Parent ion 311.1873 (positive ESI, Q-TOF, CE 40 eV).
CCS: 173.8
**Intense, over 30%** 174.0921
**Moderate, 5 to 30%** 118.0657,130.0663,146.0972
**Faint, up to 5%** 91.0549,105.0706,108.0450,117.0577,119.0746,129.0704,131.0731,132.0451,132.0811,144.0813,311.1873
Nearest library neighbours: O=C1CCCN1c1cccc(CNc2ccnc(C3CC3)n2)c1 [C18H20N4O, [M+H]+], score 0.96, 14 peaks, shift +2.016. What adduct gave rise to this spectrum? [M+H]+. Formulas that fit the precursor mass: C18H22N4O (+2.1 ppm), C16H27N2O2P (-3.2 ppm), C17H27ClN2O (-3.8 ppm), C13H22F4N4 (+6.3 ppm), C11H19FN10 (+7.1 ppm); 24 CHNOPSFCl formulas within 10 ppm. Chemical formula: C18H22N4O. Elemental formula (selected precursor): C18H23N4O+. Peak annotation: 174.0921 C11H12NO+, 146.0972 C10H12N+, 131.0731 C9H9N+, 130.0663 C9H8N+, 129.0704 C10H9+, 119.0746 C8H9N+, 118.0657 C8H8N+, 91.0549 C7H7+. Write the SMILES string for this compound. CC(C)c1nccc(NCc2cccc(N3CCCC3=O)c2)n1.
